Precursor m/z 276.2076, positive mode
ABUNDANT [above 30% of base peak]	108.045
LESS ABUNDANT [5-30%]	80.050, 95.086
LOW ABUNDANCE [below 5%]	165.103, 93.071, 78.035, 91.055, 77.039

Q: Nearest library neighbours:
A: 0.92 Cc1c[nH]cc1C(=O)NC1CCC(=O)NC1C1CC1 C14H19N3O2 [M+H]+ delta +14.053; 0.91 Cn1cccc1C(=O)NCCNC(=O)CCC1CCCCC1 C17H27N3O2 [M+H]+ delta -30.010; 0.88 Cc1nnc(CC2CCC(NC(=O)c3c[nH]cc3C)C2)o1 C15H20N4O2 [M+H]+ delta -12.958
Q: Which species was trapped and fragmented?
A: [M+H]+
Q: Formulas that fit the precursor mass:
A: C16H25N3O (+2.0 ppm), C14H30NO2P (-4.0 ppm), C15H30ClNO (-4.6 ppm), C9H22FN9 (+7.6 ppm); 5 CHNOPSFCl formulas within 10 ppm
Q: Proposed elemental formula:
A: C16H25N3O
Q: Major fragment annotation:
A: 108.045 C6H6NO+; 95.086 C7H11+; 80.050 C5H6N+
Q: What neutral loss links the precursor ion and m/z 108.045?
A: C10H20N2
Q: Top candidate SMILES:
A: Cc1c[nH]cc1C(=O)N1CCN(C)C2(CCCCC2)C1
Q: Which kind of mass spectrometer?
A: Bruker timsTOF Pro 2
Q: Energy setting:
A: 60 eV
Q: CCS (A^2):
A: 164.9
